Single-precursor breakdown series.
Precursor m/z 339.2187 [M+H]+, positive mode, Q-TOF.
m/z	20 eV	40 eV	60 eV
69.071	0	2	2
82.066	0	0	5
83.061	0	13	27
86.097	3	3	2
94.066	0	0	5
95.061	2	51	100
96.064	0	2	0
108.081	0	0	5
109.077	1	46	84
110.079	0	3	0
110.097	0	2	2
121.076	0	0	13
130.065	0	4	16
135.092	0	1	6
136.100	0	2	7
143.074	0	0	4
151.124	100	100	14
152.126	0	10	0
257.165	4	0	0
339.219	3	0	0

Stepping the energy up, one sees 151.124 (C9H15N2+) lose its lead to 95.061 (C5H7N2+).
Which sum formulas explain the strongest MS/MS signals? 151.124 C9H15N2+, 130.065 C9H8N+, 95.061 C5H7N2+, 83.061 C4H7N2+. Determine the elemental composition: C20H26N4O. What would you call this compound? N-[2,2-dimethyl-1-(1-methyl-1H-pyrazol-4-yl)propyl]-3-(1H-indol-3-yl)propanamide. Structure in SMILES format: Cn1cc(C(NC(=O)CCc2c[nH]c3ccccc23)C(C)(C)C)cn1.
